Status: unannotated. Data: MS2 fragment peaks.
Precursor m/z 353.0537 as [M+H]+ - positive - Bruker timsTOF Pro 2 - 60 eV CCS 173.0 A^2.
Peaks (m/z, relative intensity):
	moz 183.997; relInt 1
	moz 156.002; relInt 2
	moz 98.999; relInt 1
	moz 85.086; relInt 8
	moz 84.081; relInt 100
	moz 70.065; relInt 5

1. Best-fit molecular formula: C13H15ClF2N2O3S
2. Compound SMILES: O=C(Nc1ccc(Cl)c(S(=O)(=O)N2CCCCC2)c1)C(F)F
3. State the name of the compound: N-[4-chloro-3-(piperidine-1-sulfonyl)phenyl]-2,2-difluoroacetamide
